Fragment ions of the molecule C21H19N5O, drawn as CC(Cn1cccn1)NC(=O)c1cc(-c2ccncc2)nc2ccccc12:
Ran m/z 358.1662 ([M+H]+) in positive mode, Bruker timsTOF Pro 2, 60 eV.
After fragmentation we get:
m/z 128.050  0.026, 151.055  0.070, 177.058  0.029, 178.066  0.098, 179.072  0.072, 180.081  0.034, 205.077  1.000, 206.084  0.857, 220.100  0.047, 221.106  0.024, 232.088  0.102, 233.108  0.021, 250.099  0.102, 290.130  0.026.
CCS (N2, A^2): 193.3
